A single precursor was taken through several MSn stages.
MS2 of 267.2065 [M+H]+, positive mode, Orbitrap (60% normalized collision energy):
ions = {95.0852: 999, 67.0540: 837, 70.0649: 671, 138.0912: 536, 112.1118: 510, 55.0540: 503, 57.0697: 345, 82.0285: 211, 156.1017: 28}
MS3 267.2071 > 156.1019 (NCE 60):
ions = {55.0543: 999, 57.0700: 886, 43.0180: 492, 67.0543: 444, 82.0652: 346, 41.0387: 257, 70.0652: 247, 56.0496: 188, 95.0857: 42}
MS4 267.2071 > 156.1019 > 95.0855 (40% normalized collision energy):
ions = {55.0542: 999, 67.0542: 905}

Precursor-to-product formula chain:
C15H27N2O2+ -(C7H13N)-> C8H14NO2+ -(CH3NO2)-> C7H11+
{"formula": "C15H26N2O2", "name": "N-[(cyclohex-1-en-1-yl)methyl]-4-hydroxy-3,3-dimethylpiperidine-1-carboxamide", "smiles": "CC1(C)CN(C(=O)NCC2=CCCCC2)CCC1O"}
